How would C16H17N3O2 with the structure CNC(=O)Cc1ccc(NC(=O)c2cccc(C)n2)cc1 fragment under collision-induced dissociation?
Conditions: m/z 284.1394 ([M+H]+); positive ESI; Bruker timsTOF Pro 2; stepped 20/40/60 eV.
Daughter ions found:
(65.0394,5) (77.0396,3) [C6H5+] (79.0553,2) [C6H7+] (89.0394,3) [C7H5+] (90.0467,2) [C7H6+] (91.0549,3) [C7H7+] (92.0502,100) [C6H6N+] (106.0658,58) [C7H8N+] (110.0605,3) (120.0451,16) [C7H6NO+] (120.0817,2) [C8H10N+] (147.0923,2) [C9H11N2+] (148.0766,2) [C9H10NO+] (208.1000,4) [C14H12N2+] (225.1031,11) [C14H13N2O+] (235.0876,7) [C15H11N2O+] (253.0979,12) [C15H13N2O2+] (266.1297,51) [C16H16N3O+] (284.1402,27) [C16H18N3O2+]
